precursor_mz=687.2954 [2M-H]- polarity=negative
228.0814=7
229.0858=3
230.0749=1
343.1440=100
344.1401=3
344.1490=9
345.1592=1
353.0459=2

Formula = C14H24N4O4S
Fragments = 343.1440 C14H23N4O4S-, 228.0814 C9H14N3O2S-
Smiles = CCC(CO)NC(=O)Nc1ccc(S(=O)(=O)NC(C)(C)C)cn1
Name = 1-[5-(tert-butylsulfamoyl)pyridin-2-yl]-3-(1-hydroxybutan-2-yl)urea
Instrument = Bruker timsTOF Pro 2
Collision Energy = 20 eV
Ccs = 249.2
